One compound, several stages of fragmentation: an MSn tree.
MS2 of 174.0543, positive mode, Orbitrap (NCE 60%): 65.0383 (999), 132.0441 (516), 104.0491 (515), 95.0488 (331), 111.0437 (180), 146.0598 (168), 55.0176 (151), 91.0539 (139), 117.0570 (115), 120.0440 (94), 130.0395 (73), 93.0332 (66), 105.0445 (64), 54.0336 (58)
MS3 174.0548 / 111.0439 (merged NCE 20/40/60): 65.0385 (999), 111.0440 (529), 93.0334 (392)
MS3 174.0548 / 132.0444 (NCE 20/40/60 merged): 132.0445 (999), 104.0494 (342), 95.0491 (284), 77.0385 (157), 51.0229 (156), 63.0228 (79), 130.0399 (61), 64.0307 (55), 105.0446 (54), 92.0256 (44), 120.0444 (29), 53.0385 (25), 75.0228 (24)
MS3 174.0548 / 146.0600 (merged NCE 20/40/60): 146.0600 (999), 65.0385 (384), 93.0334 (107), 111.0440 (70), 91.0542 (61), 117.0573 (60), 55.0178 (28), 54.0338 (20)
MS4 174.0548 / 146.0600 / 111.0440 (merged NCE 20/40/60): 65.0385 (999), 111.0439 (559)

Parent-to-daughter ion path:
C10H8NO2+, minus C2H2O gives C8H6NO+
C10H8NO2+, minus CO gives C9H8NO+
Precursor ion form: [M+H-H2O]+. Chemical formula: C10H9NO3. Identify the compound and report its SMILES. O=C(O)CCc1nc2ccccc2o1.
